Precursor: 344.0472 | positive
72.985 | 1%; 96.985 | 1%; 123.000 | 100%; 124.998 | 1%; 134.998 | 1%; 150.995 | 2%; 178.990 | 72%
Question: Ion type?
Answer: [M+H]+
Question: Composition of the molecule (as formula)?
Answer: C13H14ClN3O4S
Question: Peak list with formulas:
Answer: 178.990 C9H4ClO2+; 123.000 C7H4Cl+
Question: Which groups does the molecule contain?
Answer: amide; sulfonamide; benzene ring; piperazine; furan; aryl chloride
Question: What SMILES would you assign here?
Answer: NS(=O)(=O)N1CCN(C(=O)c2cc3cc(Cl)ccc3o2)CC1
Question: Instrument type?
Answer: Bruker timsTOF Pro 2
Question: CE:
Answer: 60 eV
Question: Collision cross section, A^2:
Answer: 177.2
